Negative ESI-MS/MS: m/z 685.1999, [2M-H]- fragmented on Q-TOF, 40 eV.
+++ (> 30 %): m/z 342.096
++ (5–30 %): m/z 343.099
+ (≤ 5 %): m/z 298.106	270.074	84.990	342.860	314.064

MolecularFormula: C16H16F3NO4. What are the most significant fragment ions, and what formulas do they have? 342.096 C16H15F3NO4-, 298.106 C15H15F3NO2-. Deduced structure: O=C(NC1(C(=O)O)CCC1)C1CC1c1ccccc1OC(F)(F)F. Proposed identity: 1-{2-[2-(trifluoromethoxy)phenyl]cyclopropaneamido}cyclobutane-1-carboxylic acid.
